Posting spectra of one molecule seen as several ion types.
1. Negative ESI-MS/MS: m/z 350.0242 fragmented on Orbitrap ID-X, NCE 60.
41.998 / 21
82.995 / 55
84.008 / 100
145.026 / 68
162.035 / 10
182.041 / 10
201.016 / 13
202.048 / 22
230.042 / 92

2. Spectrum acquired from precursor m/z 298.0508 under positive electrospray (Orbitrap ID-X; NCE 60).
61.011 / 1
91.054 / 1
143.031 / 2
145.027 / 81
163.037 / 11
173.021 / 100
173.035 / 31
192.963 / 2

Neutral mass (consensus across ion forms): 315.0548 from 350.0242 as [M+Cl]-; 315.0541 from 298.0508 as [M+H-H2O]+
1. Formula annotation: C14H12F3NO2S
2. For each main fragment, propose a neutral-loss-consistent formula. from the [M+H-H2O]+ precursor, 173.021 C8H4F3O+; 145.027 C7H4F3+
3. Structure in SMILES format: O=C(NCC(O)c1cccs1)c1cccc(C(F)(F)F)c1
